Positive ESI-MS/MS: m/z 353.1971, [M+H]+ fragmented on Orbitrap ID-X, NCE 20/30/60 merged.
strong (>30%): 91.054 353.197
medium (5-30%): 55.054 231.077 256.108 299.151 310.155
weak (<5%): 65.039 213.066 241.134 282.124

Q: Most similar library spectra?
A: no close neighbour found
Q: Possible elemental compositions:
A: C12H25F5N4O2 (+0.2 ppm), C20H24N4O2 (-0.3 ppm), C17H33FO2S2 (-2.2 ppm), C17H25FN4O3 (-3.5 ppm), C18H29N2O3P (-5.0 ppm); 20 CHNOPSFCl formulas within 5 ppm
Q: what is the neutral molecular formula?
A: C20H24N4O2
Q: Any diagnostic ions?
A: 91.054 = benzyl/tropylium
Q: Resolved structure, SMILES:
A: O=C(c1cnc(OCc2ccccc2)cn1)N1CCN(CC2CC2)CC1
